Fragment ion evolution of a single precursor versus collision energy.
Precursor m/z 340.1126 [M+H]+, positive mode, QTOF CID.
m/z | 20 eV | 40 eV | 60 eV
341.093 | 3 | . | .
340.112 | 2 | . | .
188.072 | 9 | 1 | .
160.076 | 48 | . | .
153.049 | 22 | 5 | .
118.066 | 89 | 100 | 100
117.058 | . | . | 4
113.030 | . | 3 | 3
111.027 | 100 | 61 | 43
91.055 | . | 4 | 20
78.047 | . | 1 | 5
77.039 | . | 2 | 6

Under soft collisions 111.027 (C6H7S+) leads; under hard collisions 118.066 (C8H8N+) leads.
Q: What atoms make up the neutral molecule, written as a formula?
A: C18H17N3O2S
Q: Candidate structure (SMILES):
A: C1(c2nc(Cc3ccc(C)s3)no2)Cc2ccccc2N1C(C)=O
